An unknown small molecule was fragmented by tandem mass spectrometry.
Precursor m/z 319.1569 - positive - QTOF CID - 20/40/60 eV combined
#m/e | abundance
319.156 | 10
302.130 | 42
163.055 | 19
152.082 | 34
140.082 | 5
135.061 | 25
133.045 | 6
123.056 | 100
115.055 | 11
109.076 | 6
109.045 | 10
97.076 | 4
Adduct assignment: [M+H]+
Elemental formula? C16H19FN4O2
Proposed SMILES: Cc1cc(C(=O)NCC(Cc2ccc(F)cc2)C(N)=O)n(C)n1
Molecule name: 3-[(1,3-dimethyl-1H-pyrazol-5-yl)formamido]-2-[(4-fluorophenyl)methyl]propanamide
